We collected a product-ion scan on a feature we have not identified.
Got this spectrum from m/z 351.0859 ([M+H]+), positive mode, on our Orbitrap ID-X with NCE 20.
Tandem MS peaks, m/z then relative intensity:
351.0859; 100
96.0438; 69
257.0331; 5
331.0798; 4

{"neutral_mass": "350.0791", "precursor_ion": "C16H11F4N4O+", "fragments": "331.0798 C16H10F3N4O+; 257.0331 C11H5F4N2O+", "formula": "C16H10F4N4O", "rdbe": "12", "smiles": "c1(C(=O)Nc2ccncc2)cnn(-c2ccccc2F)c1C(F)(F)F"}
